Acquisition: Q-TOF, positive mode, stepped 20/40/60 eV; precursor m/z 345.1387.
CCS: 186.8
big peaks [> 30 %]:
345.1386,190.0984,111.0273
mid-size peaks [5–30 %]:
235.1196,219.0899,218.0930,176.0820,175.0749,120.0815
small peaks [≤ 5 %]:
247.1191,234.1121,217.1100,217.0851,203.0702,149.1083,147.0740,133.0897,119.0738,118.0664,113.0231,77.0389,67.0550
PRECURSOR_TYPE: [M+H]+
Neutral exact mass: 344.1307
Assign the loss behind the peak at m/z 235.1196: C6H6S
Which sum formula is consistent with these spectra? C17H20N4O2S
Count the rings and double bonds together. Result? 10
Structural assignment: Cc1ccsc1CNC(=O)Cc1c(C)nc2c(c1C)c(=O)[nH]n2C
